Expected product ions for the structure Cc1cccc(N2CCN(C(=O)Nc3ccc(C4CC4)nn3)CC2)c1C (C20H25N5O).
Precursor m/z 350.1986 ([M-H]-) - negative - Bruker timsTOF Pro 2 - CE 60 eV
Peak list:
+++, > 30 %: m/z 134.0726 [C7H8N3-]
++, 5–30 %: m/z 107.0614 [C6H7N2-] 120.0797 130.0664 [C9H8N-] 160.0520 [C8H6N3O-]
